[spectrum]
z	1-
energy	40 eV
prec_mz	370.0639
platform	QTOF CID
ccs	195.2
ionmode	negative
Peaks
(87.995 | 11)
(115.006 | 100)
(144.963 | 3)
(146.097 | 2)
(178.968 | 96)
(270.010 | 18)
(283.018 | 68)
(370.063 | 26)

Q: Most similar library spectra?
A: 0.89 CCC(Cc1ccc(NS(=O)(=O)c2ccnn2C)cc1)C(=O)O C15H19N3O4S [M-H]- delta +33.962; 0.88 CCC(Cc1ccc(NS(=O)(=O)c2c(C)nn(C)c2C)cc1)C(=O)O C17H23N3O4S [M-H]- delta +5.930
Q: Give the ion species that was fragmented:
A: [M-H]-
Q: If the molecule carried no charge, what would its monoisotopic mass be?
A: 371.0707
Q: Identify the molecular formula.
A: C15H18ClN3O4S
Q: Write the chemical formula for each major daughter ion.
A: 270.010 C10H9ClN3O2S-; 178.968 C4H4ClN2O2S-; 115.006 C4H4ClN2-
Q: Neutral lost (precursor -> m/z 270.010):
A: C5H8O2
Q: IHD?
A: 8
Q: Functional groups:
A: carboxylic acid; aniline nitrogen; sulfonamide; benzene ring; pyrazole; aryl chloride
Q: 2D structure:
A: CCC(Cc1ccc(NS(=O)(=O)c2c(Cl)cnn2C)cc1)C(=O)O
Q: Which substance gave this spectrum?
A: 2-{[4-(4-chloro-1-methyl-1H-pyrazole-5-sulfonamido)phenyl]methyl}butanoic acid
